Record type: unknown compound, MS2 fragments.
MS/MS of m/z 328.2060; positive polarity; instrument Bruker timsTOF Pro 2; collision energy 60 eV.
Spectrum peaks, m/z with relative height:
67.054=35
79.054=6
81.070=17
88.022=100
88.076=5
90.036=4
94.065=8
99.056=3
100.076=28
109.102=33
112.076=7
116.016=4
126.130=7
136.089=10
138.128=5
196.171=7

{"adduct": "[M+H]+", "formula": "C16H29N3O2S", "groups": "amide; secondary amine; tertiary amine; thioether; morpholine", "smiles": "O=C(NCC1(CN2CCOCC2)CCCCC1)C1CSCN1"}
